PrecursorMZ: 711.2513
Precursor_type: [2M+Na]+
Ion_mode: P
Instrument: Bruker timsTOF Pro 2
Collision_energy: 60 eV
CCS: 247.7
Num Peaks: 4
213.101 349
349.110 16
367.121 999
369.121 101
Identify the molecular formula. C17H20N4O2S
Elemental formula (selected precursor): C34H40N8NaO4S2+
Total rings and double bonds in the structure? 10
Best-matching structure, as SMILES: CNc1snc(C)c1C(=O)NCc1cccc(N2CCCC2=O)c1
